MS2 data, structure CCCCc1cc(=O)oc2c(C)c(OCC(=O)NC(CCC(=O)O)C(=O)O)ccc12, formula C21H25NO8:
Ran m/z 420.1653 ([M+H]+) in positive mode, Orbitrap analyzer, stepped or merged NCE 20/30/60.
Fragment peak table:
High:
170.0445 [C7H8NO4+] 233.1168 [C14H17O3+] 245.1168 [C15H17O3+]
Mid:
68.0490 [C4H6N+] 84.0439 [C4H6NO+] 145.0641 [C10H9O+] 273.1119 [C16H17O4+] 374.1596 [C20H24NO6+]
